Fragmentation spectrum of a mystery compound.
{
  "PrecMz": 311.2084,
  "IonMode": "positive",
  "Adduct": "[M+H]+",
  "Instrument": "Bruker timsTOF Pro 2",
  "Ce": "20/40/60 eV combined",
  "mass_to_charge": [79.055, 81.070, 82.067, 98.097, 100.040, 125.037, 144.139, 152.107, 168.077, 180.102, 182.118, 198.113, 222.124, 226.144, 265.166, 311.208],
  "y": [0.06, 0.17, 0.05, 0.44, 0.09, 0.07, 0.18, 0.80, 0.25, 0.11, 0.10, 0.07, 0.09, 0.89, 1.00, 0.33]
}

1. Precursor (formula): C15H27N4O3+
2. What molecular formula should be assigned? C15H26N4O3
3. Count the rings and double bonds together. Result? 5
4. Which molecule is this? 3-[3-(dimethylamino)-1,2,4-oxadiazol-5-yl]-1-[2-(ethoxymethyl)piperidin-1-yl]propan-1-one
5. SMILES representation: C1CCCC(COCC)N1C(=O)CCc1nc(N(C)C)no1
